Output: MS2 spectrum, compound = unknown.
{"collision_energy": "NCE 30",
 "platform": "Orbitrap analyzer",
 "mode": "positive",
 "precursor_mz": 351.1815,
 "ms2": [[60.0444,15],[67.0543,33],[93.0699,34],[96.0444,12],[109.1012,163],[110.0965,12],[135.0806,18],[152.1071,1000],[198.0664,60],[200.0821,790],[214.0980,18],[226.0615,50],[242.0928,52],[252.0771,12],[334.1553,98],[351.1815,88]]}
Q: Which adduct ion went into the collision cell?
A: [M+H]+
Q: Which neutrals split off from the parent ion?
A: H3N (ammonia) to 334.1553
Q: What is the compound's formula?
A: C20H22N4O2
Q: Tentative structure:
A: C1C(CC(=O)Nc2ccc3nc(-c4ccco4)[nH]c3c2)CC2CCC1N2
